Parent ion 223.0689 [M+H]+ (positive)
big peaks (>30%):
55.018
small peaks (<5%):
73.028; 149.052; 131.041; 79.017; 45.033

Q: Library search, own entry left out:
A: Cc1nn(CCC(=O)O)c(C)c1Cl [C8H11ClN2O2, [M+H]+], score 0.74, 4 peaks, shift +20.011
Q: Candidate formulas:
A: C8H9F3N2O2 (+0.1 ppm), C13H12ClF (+2.1 ppm), C9H13F2O2P (-2.2 ppm), C10H13ClF2O (-3.0 ppm), C6H14N4OS2 (+3.2 ppm); 6 CHNOPSFCl formulas within 5 ppm
Q: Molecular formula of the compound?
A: C8H9F3N2O2
Q: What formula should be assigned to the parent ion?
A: C8H10F3N2O2+
Q: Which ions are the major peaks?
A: 131.041 C5H5F2N2+, 73.028 C3H5O2+, 55.018 C3H3O+
Q: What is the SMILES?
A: Cc1cc(C(F)(F)F)nn1CCC(=O)O
Q: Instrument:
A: Orbitrap ID-X
Q: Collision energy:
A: 60% (normalized)
